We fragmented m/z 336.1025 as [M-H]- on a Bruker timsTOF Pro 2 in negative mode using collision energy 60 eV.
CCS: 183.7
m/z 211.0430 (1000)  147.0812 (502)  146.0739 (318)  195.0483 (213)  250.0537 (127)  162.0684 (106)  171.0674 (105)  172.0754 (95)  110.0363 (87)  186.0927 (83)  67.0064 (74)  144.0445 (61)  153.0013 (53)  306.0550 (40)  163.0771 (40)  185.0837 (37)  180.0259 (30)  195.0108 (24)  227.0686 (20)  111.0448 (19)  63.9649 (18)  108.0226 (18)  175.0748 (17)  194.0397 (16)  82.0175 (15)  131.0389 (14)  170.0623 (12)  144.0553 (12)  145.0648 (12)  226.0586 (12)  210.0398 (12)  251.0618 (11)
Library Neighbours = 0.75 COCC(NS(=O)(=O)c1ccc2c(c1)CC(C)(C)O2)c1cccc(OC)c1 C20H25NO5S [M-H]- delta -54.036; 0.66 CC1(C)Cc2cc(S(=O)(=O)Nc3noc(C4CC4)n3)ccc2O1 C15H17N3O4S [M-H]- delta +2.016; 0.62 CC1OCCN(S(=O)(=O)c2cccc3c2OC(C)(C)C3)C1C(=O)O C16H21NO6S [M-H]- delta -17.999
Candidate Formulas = C15H19N3O4S (+0.4 ppm), C10H22F3N3O2S2 (-2.3 ppm), C13H24NO5PS (-4.5 ppm), C16H20FN3S2 (+4.5 ppm), C16H20NO5P (+5.5 ppm); 67 CHNOPSFCl formulas within 10 ppm
Formula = C15H19N3O4S
Fragments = 211.0430 C10H11O3S-; 195.0483 C10H11O2S-; 153.0013 C7H5O2S-; 147.0812 C10H11O-; 110.0363 C4H4N3O-
Smiles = COc1cc(NS(=O)(=O)c2ccc3c(c2)CC(C)(C)O3)n(C)n1
